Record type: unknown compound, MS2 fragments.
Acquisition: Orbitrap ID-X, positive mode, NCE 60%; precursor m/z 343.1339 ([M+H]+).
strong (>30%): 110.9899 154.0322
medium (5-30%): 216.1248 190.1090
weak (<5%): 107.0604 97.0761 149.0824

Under [M+H]+, neutral M equals 343.1339 - 1.0073 = 342.1266 Da.
Note: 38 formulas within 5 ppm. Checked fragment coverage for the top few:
C8H20ClFN10S +0.2 ppm, 99%
C16H18N6OS +1.0 ppm, 100%
C13H19FN6O2S -2.3 ppm, 100%
Result: C16H18N6OS (+1.0 ppm, RDBE 11). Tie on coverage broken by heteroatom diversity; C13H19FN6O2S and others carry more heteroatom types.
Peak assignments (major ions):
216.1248 C11H14N5+, loss of C5H5NOS
190.1090 C9H12N5+, loss of C7H7NOS
154.0322 C7H8NOS+, loss of C9H11N5
110.9899 C5H3OS+, loss of C11H16N6
Each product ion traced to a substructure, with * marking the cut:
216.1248 *CCNc1ccc(-n2nc(C)cc2C)nn1
190.1090 *Nc1ccc(-n2nc(C)cc2C)nn1
154.0322 *CCNC(=O)c1cccs1
110.9899 *C(=O)c1cccs1
Confirmed: Cc1cc(C)n(-c2ccc(NCCNC(=O)c3cccs3)nn2)n1 (C16H18N6OS).
